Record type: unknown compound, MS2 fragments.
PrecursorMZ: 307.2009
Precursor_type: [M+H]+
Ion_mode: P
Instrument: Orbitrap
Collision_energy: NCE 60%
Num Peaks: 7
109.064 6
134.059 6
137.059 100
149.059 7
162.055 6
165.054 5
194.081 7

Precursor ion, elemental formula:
C17H27N2O3+
Deduce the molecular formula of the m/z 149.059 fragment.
C9H9O2+
What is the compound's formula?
C17H26N2O3
Determine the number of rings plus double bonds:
6
Present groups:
amide; methoxy; secondary amine; benzene ring
Library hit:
N-tert-butyl-2-{2-[(cyclopropylamino)methyl]-6-methoxyphenoxy}acetamide
SMILES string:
O=C(COc1c(CNC2CC2)cccc1OC)NC(C)(C)C
